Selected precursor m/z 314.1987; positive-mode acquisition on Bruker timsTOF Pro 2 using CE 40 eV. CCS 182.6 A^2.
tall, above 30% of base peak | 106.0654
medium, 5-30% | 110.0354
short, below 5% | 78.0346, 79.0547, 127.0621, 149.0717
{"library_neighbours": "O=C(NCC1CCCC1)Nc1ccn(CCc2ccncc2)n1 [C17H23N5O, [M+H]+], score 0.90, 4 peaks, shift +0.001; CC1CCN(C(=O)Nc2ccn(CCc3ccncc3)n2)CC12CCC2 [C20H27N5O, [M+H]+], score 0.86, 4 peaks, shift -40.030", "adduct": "[M+H]+", "neutral_mass": "313.1903", "formula": "C17H23N5O", "fragments": "149.0717 C8H9N2O+; 110.0354 C4H4N3O+; 106.0654 C7H8N+", "smiles": "O=C(NCCc1ccncc1)Nc1ccnn1C1CCCCC1"}
